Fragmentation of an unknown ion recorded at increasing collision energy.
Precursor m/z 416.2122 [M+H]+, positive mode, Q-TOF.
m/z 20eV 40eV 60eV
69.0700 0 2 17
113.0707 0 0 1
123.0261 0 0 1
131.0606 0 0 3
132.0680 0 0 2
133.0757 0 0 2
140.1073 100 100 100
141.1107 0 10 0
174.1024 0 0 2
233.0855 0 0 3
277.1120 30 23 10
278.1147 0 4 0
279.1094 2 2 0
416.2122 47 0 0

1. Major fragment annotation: 277.1120 C13H17N4OS+, 140.1073 C8H14NO+, 69.0700 C5H9+
2. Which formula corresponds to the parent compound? C21H29N5O2S
3. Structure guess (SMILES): Cc1cccc(-n2c(SCCNC(=O)C3CCCC3)nnc2N2CCOCC2)c1
